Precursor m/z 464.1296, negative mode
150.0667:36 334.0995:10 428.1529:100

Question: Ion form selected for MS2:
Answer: [M+Cl]-
Question: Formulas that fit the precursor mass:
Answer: C24H20FN5O2 (+0.2 ppm), C18H25ClF5N3O (-1.0 ppm), C19H23N7O3S (+4.4 ppm); 84 CHNOPSFCl formulas within 5 ppm
Question: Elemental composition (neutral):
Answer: C24H20FN5O2
Question: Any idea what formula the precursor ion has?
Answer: C24H20ClFN5O2-
Question: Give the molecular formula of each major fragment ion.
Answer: 428.1529 C24H19FN5O2-, 334.0995 C19H13FN3O2-, 150.0667 C7H8N3O-
Question: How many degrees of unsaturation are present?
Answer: 17
Question: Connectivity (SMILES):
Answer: O=C(Cc1cn(-c2ccccc2)nc1-c1ccc(F)cc1)NCC(=O)Nc1cccnc1
Question: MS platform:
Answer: Orbitrap ID-X
Question: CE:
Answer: NCE 20
